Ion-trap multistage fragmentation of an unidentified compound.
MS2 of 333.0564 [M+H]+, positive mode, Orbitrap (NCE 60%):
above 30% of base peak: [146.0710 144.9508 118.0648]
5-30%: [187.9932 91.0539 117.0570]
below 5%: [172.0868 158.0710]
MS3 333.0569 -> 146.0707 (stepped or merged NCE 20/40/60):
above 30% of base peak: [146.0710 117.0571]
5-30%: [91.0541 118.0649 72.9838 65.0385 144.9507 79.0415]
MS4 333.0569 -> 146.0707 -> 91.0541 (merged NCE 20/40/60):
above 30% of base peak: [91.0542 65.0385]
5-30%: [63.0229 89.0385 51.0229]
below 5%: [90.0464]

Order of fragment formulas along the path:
C15H14ClN4OS+ -(C7H6ClNOS)-> C8H8N3+ -(CHN3)-> C7H7+
formula	C15H13ClN4OS
smiles	O=C(NCCn1ccc(-c2ccncc2)n1)c1ccc(Cl)s1
